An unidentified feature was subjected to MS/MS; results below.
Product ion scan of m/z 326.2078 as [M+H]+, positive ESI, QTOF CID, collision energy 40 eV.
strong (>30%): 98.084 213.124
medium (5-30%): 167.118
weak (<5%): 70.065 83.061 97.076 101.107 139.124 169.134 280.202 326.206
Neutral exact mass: 325.2002
What's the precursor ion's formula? C16H28N3O4+
Major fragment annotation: 280.202 C15H26N3O2+, 213.124 C10H17N2O3+, 167.118 C9H15N2O+, 98.084 C5H10N2+, 97.076 C5H9N2+
Formula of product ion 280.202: C15H26N3O2+
What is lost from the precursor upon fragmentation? CH2O2 (formic acid (or H2O + CO)) to 280.202
Best-fit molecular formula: C16H27N3O4
Degrees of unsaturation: 5
Which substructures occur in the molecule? carboxylic acid; amide; tertiary amine; piperidine; piperazine
SMILES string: O=C(CN1CCN(C2(C(=O)O)CCOC2)CC1)N1CCCCC1
